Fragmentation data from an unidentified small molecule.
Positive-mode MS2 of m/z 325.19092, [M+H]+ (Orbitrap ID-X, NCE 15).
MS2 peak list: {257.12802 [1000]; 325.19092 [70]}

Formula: C20H24N2O2
Smiles: CCN(C(=O)c1ccnc(OC2CCCC2)c1)c1ccccc1C
Name: 2-(cyclopentyloxy)-N-ethyl-N-(o-tolyl)isonicotinamide
